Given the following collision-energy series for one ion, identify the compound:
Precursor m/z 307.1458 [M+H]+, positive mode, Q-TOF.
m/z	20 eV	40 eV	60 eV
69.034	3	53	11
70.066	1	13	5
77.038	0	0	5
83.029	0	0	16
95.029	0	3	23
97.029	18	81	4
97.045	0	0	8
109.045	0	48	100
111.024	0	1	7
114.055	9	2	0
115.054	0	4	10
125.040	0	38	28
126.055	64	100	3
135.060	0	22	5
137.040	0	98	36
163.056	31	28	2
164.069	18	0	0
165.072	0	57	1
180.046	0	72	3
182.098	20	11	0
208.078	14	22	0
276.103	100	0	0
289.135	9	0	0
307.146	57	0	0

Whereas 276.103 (C15H15FNO3+) is the most intense fragment under gentle conditions, 109.045 (C7H6F+) prevails under harsh ones.
Q: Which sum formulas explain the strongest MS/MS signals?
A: 276.103 C15H15FNO3+, 208.078 C11H11FNO2+, 182.098 C10H13FNO+, 180.046 C9H7FNO2+, 165.072 C10H10FO+, 164.069 C9H10NO2+, 163.056 C10H8FO+, 137.040 C8H6FO+
Q: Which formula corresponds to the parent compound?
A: C16H19FN2O3
Q: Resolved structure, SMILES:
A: CNC(=O)C1(C(=O)N2CCC(Oc3cccc(F)c3)C2)CC1
